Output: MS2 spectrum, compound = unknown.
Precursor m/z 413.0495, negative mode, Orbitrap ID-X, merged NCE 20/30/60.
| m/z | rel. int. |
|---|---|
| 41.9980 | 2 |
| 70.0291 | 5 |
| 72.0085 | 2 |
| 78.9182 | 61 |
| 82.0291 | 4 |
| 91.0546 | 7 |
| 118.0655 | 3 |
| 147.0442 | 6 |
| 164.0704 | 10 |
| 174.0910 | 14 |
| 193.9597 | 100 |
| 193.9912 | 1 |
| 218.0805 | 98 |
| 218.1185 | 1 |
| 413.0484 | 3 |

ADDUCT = [M-H]-
FORMULA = C20H19BrN2O3
SMILES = O=C(CCn1ccc2cc(Br)ccc21)NC(Cc1ccccc1)C(=O)O
